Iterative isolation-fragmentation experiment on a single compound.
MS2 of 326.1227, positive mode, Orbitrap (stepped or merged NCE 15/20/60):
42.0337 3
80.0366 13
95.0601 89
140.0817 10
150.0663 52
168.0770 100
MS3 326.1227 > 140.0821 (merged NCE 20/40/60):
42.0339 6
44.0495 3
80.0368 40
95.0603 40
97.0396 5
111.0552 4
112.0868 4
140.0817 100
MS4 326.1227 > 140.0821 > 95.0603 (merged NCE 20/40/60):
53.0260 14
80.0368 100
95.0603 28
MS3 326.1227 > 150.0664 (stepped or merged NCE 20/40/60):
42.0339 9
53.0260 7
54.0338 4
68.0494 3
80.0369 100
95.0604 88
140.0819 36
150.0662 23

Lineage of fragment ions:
C14H15F3N5O+ -(C7H7F3N2)-> C7H8N3O+
- Adduct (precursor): [M+H]+
- Anyone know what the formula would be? C14H14F3N5O
- SMILES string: O=C(c1cnc(N(C)C)cn1)N(CC(F)(F)F)c1ccccn1
